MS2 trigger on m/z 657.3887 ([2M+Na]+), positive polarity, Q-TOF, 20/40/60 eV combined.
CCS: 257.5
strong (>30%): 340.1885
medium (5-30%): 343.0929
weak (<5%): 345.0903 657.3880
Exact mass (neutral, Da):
317.1991
Provide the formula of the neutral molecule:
C19H27NO3
